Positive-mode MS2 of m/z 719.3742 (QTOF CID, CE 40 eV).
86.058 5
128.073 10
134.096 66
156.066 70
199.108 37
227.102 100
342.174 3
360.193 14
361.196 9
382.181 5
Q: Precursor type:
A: [2M+H]+
Q: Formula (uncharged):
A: C19H25N3O4
Q: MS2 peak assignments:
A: 227.102 C10H15N2O4+, 156.066 C7H10NO3+, 134.096 C9H12N+
Q: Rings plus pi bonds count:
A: 9
Q: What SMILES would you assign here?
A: CC(=O)N1CC(O)CC1C(=O)NC(C)C(=O)N1c2ccccc2CC1C
